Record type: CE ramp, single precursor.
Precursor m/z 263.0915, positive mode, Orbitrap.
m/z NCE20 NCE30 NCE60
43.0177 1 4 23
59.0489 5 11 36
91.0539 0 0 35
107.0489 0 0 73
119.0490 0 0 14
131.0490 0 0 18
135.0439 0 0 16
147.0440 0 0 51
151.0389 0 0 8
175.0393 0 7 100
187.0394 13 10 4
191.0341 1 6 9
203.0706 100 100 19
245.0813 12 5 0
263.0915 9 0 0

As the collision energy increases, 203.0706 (C12H11O3+) gives way to 175.0393 (C10H7O3+) as the dominant ion.
Question: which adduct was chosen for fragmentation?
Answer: [M+H]+
Question: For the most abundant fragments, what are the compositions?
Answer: 245.0813 C14H13O4+, 203.0706 C12H11O3+, 187.0394 C11H7O3+, 175.0393 C10H7O3+, 147.0440 C9H7O2+, 135.0439 C8H7O2+, 131.0490 C9H7O+, 119.0490 C8H7O+
Question: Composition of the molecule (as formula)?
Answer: C14H14O5
Question: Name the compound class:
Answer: Phenylpropanoids and polyketides > Coumarins and derivatives > Pyranocoumarins
Question: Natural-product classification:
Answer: Shikimates and Phenylpropanoids / Coumarins / Pyranocoumarins
Question: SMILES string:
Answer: c12ccc3ccc(=O)oc3c1C(O)C(O)C(C)(C)O2
Question: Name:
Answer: Khellactone
Question: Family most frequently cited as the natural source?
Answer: Apiaceae
